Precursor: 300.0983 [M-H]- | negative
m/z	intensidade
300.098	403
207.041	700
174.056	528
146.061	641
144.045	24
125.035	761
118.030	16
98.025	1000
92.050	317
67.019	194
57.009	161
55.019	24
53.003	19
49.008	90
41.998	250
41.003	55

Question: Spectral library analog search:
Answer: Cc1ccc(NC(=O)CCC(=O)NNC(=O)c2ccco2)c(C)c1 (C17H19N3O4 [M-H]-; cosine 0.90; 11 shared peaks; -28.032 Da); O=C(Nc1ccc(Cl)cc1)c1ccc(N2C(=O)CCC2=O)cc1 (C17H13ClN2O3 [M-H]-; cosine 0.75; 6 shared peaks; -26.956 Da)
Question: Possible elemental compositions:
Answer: C12H19ClF3NO2 (-0.2 ppm), C11H19F3NO3P (+0.4 ppm), C15H15N3O4 (-2.3 ppm), C8H21ClN5O3P (-4.9 ppm); 16 CHNOPSFCl formulas within 5 ppm
Question: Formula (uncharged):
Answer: C15H15N3O4
Question: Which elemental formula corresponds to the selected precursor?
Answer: C15H14N3O4-
Question: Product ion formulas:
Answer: 207.041 C9H7N2O4-, 174.056 C10H8NO2-, 146.061 C9H8NO-, 125.035 C5H5N2O2-, 98.025 C4H4NO2-, 92.050 C6H6N-, 67.019 C4H3O-, 41.998 CNO-
Question: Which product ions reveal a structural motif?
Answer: 41.998 = cyanate
Question: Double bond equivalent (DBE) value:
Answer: 10
Question: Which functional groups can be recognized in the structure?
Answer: amide, benzene ring, furan
Question: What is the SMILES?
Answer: O=C(CCC(=O)Nc1ccccc1)NNC(=O)c1ccco1
Question: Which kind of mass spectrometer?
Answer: Orbitrap ID-X, MSn scans merged into one pseudo-MS2
Question: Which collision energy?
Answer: NCE 20/30/40/60 merged
